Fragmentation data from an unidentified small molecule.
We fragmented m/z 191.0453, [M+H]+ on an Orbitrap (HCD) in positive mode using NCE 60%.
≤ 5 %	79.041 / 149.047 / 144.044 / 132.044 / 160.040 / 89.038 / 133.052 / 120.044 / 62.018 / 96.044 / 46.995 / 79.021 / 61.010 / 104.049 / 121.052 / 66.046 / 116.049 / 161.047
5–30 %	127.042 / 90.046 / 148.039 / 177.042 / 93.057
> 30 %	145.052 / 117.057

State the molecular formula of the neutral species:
C9H6N2O3
What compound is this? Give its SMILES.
O=[N+]([O-])c1ccc(O)c2ncccc12
What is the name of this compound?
Nitroxoline
